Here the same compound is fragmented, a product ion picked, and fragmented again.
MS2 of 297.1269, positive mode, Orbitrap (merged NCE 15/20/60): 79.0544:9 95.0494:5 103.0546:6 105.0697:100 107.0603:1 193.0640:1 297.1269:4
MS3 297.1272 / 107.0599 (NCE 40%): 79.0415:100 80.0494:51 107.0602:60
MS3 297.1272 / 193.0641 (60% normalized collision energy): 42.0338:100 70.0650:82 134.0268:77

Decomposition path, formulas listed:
C14H21N2O3S+, minus C8H14O3S gives C6H7N2+
C14H21N2O3S+, minus C8H8 gives C6H13N2O3S+
What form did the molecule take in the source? [M+H]+
State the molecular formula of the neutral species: C14H20N2O3S
Resolved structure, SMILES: Cc1ccccc1CN(C)C(=O)CN1CCCS1(=O)=O
Identify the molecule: 2-(1,1-dioxo-1lambda6,2-thiazolidin-2-yl)-N-methyl-N-[(2-methylphenyl)methyl]acetamide
